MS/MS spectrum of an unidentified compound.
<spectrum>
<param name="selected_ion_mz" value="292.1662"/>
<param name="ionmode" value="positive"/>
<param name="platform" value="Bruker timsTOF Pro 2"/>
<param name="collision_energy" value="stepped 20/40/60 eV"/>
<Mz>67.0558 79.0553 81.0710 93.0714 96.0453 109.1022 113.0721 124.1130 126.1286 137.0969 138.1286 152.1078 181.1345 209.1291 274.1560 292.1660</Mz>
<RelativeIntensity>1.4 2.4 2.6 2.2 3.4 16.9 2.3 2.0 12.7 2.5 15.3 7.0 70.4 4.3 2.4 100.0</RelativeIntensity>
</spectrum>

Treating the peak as [M+H]+ leaves a neutral of 292.1662 - 1.0073 = 291.1589 Da.
14 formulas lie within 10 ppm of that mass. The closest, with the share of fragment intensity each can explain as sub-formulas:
C12H22FN3O4 -1.8 ppm, 96%
C15H21N3O3 +2.2 ppm, 99%
C10H22ClN7O +5.1 ppm, 99%
C9H22N7O2P +5.7 ppm, 99%
Equal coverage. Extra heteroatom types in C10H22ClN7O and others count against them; C15H21N3O3 stands (+2.2 ppm, RDBE 7).
Taking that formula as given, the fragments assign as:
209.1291 C11H17N2O2+, loss of C4H5NO
181.1345 C10H17N2O+, loss of C5H5NO2
152.1078 C9H14NO+, loss of C6H8N2O2
138.1286 C9H16N+, loss of C6H6N2O3
126.1286 C8H16N+, loss of C7H6N2O3
109.1022 C8H13+, loss of C7H9N3O3
96.0453 C5H6NO+, loss of C10H16N2O2
Result: 8-ethyl-3-[(5-methyl-1,2-oxazol-3-yl)methyl]-1,3-diazaspiro[4.5]decane-2,4-dione | C15H21N3O3 | c1c(CN2C(=O)NC3(CCC(CC)CC3)C2=O)noc1C
